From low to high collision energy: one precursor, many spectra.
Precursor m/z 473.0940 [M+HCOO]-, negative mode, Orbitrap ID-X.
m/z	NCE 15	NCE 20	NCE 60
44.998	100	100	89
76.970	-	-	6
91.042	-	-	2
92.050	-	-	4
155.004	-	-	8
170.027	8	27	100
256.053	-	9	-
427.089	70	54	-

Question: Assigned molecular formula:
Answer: C22H21ClN2O3S
Question: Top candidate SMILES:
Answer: CS(=O)(=O)N(Cc1ccc(C(=O)NCc2ccccc2Cl)cc1)c1ccccc1
